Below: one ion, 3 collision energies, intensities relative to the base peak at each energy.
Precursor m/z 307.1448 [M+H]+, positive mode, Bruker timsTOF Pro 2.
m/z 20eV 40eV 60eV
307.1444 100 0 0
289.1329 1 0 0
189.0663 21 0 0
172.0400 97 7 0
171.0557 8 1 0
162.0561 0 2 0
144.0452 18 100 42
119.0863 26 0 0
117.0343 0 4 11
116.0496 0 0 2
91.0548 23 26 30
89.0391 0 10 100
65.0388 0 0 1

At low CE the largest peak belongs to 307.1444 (C19H19N2O2+); by high CE, 89.0391 (C7H5+) is largest.
What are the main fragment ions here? 189.0663 C10H9N2O2+; 172.0400 C10H6NO2+; 144.0452 C9H6NO+; 119.0863 C9H11+; 91.0548 C7H7+; 89.0391 C7H5+. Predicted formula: C19H18N2O2. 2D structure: CC(CNC(=O)c1cc2ccccc2c(=O)[nH]1)c1ccccc1.
